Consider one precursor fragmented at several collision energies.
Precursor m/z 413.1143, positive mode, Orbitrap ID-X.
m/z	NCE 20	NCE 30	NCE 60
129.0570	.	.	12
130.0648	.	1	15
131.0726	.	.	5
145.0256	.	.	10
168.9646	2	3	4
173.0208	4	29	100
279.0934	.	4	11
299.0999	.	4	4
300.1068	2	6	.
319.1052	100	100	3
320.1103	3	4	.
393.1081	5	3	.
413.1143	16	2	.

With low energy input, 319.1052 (C17H14F3N2O+) is the prominent product ion; with high energy input, 173.0208 (C8H4F3O+) is.
ADDUCT: [M+H]+
FRAGMENTS: 319.1052 C17H14F3N2O+, 279.0934 C17H12FN2O+, 173.0208 C8H4F3O+, 130.0648 C9H8N+, 129.0570 C9H7N+
FORMULA: C19H19F3N2O3S
SMILES: CCS(=O)(=O)N1CCCc2cc(NC(=O)c3ccccc3C(F)(F)F)ccc21
NAME: N-[1-(ethanesulfonyl)-1,2,3,4-tetrahydroquinolin-6-yl]-2-(trifluoromethyl)benzamide
